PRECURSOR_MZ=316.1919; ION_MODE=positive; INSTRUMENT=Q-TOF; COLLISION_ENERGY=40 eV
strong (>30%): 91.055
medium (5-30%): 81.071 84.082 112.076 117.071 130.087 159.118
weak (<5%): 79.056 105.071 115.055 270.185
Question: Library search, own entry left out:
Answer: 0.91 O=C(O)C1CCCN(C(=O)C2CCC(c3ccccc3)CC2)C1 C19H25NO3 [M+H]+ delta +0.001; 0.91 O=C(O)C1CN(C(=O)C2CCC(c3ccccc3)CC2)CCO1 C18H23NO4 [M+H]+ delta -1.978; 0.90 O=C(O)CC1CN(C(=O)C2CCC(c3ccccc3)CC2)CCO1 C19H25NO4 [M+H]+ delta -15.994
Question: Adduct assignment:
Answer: [M+H]+
Question: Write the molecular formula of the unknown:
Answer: C19H25NO3
Question: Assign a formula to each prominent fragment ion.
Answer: 130.087 C6H12NO2+, 117.071 C9H9+, 112.076 C6H10NO+, 91.055 C7H7+, 84.082 C5H10N+
Question: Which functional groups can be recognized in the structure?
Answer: carboxylic acid; amide; benzene ring; pyrrolidine
Question: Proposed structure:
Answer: c1cccc(C2CCC(C(=O)N3CCC(C)(C(=O)O)C3)CC2)c1
